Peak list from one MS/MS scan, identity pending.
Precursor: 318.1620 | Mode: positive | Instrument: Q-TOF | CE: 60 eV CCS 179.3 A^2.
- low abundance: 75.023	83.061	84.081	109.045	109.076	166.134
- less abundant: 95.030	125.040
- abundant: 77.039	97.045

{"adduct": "[M+H]+", "neutral_mass": "317.1540", "precursor_ion": "C17H21FN3O2+", "fragments": "125.040 C7H6FO+; 109.045 C7H6F+; 97.045 C6H6F+; 95.030 C6H4F+; 84.081 C5H10N+", "diagnostic_ions": "109.045 = fluorobenzyl, 84.081 = tetrahydropyridinium (piperidine type)", "formula": "C17H20FN3O2", "rdbe": "9", "groups": "carboxylic acid, tertiary amine, benzene ring, piperidine, pyrazole, aryl fluoride", "smiles": "Cn1nccc1C1CCN(C(C(=O)O)c2ccc(F)cc2)CC1", "name": "2-(4-fluorophenyl)-2-[4-(1-methyl-1H-pyrazol-5-yl)piperidin-1-yl]acetic acid"}
